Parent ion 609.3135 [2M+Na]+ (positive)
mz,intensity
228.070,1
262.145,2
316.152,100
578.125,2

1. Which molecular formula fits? C16H23NO4
2. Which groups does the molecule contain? ester; amide; methoxy; piperidine; furan
3. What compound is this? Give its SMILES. COC(=O)CCCC(=O)N1CCCCC1c1ccc(C)o1
4. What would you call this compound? methyl 5-[2-(5-methylfuran-2-yl)piperidin-1-yl]-5-oxopentanoate
5. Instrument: Bruker timsTOF Pro 2
6. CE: 20 eV
7. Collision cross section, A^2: 235.4
